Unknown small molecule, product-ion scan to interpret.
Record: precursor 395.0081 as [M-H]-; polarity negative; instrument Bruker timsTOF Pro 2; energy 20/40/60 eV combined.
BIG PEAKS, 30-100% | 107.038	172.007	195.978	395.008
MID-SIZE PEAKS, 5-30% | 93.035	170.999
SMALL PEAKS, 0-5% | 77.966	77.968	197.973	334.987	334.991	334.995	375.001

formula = C14H12ClF3N2O4S
smiles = NS(=O)(=O)c1ccc(OCCn2cc(C(F)(F)F)cc(Cl)c2=O)cc1
